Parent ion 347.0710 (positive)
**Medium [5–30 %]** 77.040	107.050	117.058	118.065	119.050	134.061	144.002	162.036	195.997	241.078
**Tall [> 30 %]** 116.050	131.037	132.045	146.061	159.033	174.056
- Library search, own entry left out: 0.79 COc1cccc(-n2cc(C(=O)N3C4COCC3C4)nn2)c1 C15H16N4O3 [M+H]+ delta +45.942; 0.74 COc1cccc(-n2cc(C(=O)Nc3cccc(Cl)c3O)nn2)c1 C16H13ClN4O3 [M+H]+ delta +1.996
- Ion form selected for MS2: [M+H]+
- Monoisotopic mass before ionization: 346.0633
- Formula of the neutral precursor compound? C16H12ClFN4O2
- Determine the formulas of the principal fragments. 144.002 C6H4ClFN+
- Annotation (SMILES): COc1cccc(-n2cc(C(=O)Nc3cccc(F)c3Cl)nn2)c1
- Instrument: Bruker timsTOF Pro 2
- Which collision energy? 40 eV
- Collision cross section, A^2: 179.6
